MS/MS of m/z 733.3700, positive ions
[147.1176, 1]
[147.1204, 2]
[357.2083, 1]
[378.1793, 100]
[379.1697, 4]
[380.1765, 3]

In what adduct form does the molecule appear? [2M+Na]+. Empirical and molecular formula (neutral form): C20H25N3O3. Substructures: methoxy, carbamate, benzene ring. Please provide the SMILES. COC(=O)N1CCc2nn(Cc3ccc(C(C)(C)C)cc3)c(=O)cc2C1. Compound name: methyl 2-[(4-tert-butylphenyl)methyl]-3-oxo-2H,3H,5H,6H,7H,8H-pyrido[4,3-c]pyridazine-6-carboxylate. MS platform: Bruker timsTOF Pro 2. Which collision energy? 60 eV. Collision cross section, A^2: 270.2.
